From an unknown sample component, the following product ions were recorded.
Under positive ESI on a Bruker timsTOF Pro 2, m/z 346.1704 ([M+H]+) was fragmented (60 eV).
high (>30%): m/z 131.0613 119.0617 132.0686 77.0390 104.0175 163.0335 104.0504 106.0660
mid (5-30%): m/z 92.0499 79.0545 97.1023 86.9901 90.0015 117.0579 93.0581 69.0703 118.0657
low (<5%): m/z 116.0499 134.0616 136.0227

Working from [M+H]+: M = 346.1704 - 1.0073 = 345.1631 Da.
formula_candidates=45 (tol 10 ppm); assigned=C17H23N5OS; error=+2.3 ppm; rdbe=9
So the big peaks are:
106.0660 C7H8N+, loss of C10H16N4OS
104.0504 C7H6N+, loss of C10H18N4OS
104.0175 C3H6NOS+, loss of C14H18N4
92.0499 C6H6N+, loss of C11H18N4OS
77.0390 C6H5+, loss of C11H19N5OS; phenyl
Formula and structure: C17H23N5OS; CC1CCCCC1NC(=O)CSCc1nnnn1-c1ccccc1
